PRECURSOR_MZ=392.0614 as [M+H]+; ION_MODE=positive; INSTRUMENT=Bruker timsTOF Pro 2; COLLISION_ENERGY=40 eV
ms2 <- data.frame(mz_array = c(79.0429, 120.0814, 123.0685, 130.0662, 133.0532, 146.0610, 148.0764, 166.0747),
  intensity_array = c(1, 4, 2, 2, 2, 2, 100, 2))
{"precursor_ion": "C17H19BrN3O3+", "formula": "C17H18BrN3O3", "smiles": "COc1ccc(NC(=O)NC2CCOC2c2ccncc2)c(Br)c1"}
